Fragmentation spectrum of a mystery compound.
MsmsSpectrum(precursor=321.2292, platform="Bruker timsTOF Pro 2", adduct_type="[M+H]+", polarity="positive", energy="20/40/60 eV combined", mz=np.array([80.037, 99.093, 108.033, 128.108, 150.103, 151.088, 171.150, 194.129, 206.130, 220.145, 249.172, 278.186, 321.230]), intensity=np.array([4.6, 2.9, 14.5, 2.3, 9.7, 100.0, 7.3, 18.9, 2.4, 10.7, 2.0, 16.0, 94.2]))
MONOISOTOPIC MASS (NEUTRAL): 320.2212
Deduce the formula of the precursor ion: C17H29N4O2+
Assign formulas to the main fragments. 278.186 C15H24N3O2+; 220.145 C12H18N3O+; 194.129 C10H16N3O+; 151.088 C8H11N2O+; 108.033 C5H4N2O+
Which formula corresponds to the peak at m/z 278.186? C15H24N3O2+
If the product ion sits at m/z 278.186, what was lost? C2H5N
Q: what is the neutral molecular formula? C17H28N4O2
Rings/DBs: 6
Which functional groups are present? amide; tertiary amine; piperazine; pyrazole
Translate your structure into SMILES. c1c(CC(C)C)n[nH]c1C(=O)N1CCN(CC2CCOC2)CC1
